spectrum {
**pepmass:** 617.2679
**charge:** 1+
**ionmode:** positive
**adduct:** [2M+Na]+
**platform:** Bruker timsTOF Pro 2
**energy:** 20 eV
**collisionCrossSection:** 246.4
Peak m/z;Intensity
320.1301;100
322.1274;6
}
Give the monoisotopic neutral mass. 297.1399. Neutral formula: C15H23NO3S. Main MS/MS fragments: 320.1301 C15H23NNaO3S+.
